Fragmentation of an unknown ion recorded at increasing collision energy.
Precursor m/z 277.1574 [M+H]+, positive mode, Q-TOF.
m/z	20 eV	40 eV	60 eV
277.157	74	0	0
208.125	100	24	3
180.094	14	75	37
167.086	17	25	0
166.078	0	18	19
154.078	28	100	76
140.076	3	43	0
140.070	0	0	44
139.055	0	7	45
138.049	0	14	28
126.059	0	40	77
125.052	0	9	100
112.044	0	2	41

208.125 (C11H15FN3+) dominates at low energy and 125.052 (C6H6FN2+) at high energy.
Question: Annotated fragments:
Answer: 208.125 C11H15FN3+; 180.094 C9H11FN3+; 166.078 C8H9FN3+; 154.078 C7H9FN3+; 126.059 C6H7FN2+; 125.052 C6H6FN2+; 112.044 C5H5FN2+
Question: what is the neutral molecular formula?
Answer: C13H17FN6
Question: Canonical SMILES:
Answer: CCc1ncnc(N2CCC(n3ccnn3)CC2)c1F
Question: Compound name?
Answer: 4-ethyl-5-fluoro-6-[4-(1H-1,2,3-triazol-1-yl)piperidin-1-yl]pyrimidine
